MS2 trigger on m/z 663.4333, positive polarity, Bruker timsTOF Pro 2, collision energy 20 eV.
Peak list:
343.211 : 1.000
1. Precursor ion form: [2M+Na]+
2. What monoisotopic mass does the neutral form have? 320.2212
3. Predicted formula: C17H28N4O2
